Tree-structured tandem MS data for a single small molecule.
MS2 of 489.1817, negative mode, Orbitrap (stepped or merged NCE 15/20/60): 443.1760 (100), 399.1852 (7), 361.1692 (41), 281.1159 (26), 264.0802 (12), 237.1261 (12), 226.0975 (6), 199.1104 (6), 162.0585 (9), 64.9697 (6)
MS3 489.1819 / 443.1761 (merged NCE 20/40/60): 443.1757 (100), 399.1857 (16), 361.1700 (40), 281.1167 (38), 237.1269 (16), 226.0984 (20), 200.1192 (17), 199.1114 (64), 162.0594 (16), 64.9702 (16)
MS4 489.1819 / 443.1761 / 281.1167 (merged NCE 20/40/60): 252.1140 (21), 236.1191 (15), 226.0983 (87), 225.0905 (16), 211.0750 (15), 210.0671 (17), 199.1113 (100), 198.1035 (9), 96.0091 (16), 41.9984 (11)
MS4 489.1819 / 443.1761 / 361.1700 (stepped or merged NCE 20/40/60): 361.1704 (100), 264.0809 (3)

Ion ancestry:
C23H29N4O6S-, minus CH2O2 gives C22H27N4O4S-, minus C4H2O2 gives C18H25N4O2S-
adduct: [M+HCOO]-
formula: C22H28N4O4S
smiles: CCc1nn2c(c1-c1ccc(C)c(S(=O)(=O)N3CCCCCC3)c1)NC(=O)CCC2=O
name: 3-[3-(AZEPANE-1-SULFONYL)-4-METHYLPHENYL]-2-ETHYL-4H,5H,6H,7H,8H-PYRAZOLO[1,5-A][1,3]DIAZEPINE-5,8-DIONE
